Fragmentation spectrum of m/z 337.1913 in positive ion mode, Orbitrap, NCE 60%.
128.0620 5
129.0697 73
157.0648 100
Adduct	[M+H]+
Candidate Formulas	C21H24N2O2 (+0.7 ppm), C13H25F5N2O2 (+1.2 ppm), C14H24N8S (-1.3 ppm), C16H24F4N2O (+4.6 ppm), C20H29ClO2 (-4.7 ppm); 17 CHNOPSFCl formulas within 5 ppm
Formula	C21H24N2O2
Fragments	157.0648 C11H9O+; 129.0697 C10H9+; 128.0620 C10H8+
Rdbe	11
Groups	secondary amine; benzene ring; pyridine
Smiles	CC(C)Oc1ccc2ccccc2c1CNCCOc1ccccn1
